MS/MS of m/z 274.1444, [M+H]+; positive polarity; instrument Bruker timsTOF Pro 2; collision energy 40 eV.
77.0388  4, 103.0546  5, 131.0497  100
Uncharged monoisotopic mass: 273.1365. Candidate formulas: C11H22F3NOS (-1.1 ppm), C13H20FNO4 (-1.9 ppm), C16H19NO3 (+2.3 ppm), C11H20ClN5O (+5.4 ppm), C9H16FN7O2 (+8.0 ppm); 13 CHNOPSFCl formulas within 10 ppm. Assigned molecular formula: C16H19NO3. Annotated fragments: 131.0497 C9H7O+; 103.0546 C8H7+; 77.0388 C6H5+. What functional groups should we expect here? carboxylic acid; tertiary amine; benzene ring; piperidine; furan. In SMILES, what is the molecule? CC1CC(C(=O)O)CCN1Cc1cc2ccccc2o1.
